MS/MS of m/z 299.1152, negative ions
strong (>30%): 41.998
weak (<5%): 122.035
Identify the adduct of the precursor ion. [M-H]-. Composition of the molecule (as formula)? C15H16N4O3. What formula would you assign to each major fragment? 122.035 C5H4N3O-; 41.998 CNO-. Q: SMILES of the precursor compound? COc1cccc(C(=O)NCCNC(=O)c2cnccn2)c1. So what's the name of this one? N-(2-{[(3-methoxyphenyl)carbonyl]amino}ethyl)pyrazine-2-carboxamide. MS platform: Orbitrap ID-X. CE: NCE 60.
